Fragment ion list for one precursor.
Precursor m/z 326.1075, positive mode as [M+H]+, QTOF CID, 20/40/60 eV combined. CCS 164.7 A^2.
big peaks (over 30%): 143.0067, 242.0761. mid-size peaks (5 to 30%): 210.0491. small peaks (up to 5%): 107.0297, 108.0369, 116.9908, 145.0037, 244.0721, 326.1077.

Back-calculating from [M+H]+, 326.1075 - 1.0073 yields a neutral mass of 325.1002 Da.
Formula: C15H17ClFN3O2, +2.7 ppm, RDBE 8 (one of 59 candidates at 10 ppm).
MS2 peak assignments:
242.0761 C12H14ClFNO+, loss of C3H4N2O
210.0491 C11H10ClFN+, loss of C4H8N2O2
143.0067 C7H5ClF+, loss of C8H13N3O2
107.0297 C7H4F+, loss of C8H14ClN3O2
Fragment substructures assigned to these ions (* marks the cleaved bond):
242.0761 *C1CC(OC)CN1Cc1c(F)cccc1Cl
210.0491 *C1CC(*)N(Cc2c(F)cccc2Cl)C1
143.0067 *Cc1c(F)cccc1Cl
107.0297 *Cc1c(*)cccc1F
The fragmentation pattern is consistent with COC1CC(c2nc(C)no2)N(Cc2c(F)cccc2Cl)C1, formula C15H17ClFN3O2.
